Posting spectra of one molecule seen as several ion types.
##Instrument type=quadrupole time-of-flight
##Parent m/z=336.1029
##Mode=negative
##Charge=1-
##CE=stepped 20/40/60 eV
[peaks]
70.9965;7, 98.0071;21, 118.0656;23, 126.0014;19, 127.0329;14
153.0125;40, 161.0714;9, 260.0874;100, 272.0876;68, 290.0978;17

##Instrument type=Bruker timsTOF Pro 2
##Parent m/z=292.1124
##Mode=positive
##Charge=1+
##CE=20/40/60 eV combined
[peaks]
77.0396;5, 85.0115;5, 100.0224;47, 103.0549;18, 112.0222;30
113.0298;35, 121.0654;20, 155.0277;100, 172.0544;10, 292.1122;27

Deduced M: 291.1047 from 336.1029 as [M+HCOO]-, 291.1051 from 292.1124 as [M+H]+.
Which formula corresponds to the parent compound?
C14H17N3O2S
Which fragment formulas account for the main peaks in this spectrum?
from the [M+HCOO]- precursor, 272.0876 C14H14N3OS-; 260.0874 C13H14N3OS-; 153.0125 C6H5N2OS-; 118.0656 C8H8N-; 98.0071 C4H4NS-
Any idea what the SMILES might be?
Cc1ncsc1CNC(=O)NC(CO)c1ccccc1
